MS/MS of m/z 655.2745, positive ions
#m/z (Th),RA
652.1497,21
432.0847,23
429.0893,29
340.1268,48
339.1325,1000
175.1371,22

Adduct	[2M+Na]+
Formula	C17H20N2O4
Smiles	Cc1noc(C)c1C(C)NC(=O)CCc1ccc(C(=O)O)cc1
Instrument	Bruker timsTOF Pro 2
Collision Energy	20 eV
Ccs	239.6
